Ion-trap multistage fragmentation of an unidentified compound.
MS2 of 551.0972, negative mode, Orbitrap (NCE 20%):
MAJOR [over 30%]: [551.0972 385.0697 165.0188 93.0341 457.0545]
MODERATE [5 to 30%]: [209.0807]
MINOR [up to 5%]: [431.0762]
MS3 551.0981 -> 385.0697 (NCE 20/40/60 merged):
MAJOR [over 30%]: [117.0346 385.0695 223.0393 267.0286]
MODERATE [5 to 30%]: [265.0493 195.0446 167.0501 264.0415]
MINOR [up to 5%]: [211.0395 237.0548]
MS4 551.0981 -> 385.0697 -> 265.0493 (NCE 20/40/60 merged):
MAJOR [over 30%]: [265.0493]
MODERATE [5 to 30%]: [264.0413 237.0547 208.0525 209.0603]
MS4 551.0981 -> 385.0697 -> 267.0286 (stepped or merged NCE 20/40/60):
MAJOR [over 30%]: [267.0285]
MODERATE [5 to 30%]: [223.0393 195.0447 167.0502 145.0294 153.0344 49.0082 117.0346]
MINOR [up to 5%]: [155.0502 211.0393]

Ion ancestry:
C31H19O10- -(C8H6O4)-> C23H13O6- -(C7H4O2)-> C16H9O4-
C31H19O10- -(C8H6O4)-> C23H13O6- -(C8H6O)-> C15H7O5-
Anyone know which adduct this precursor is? [M-H]-
Which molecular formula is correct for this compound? C31H20O10
SMILES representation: COc1cc(O)c2c(=O)c(-c3c(O)cc(O)c4c(=O)cc(-c5ccc(O)cc5)oc34)c(-c3ccc(O)cc3)oc2c1
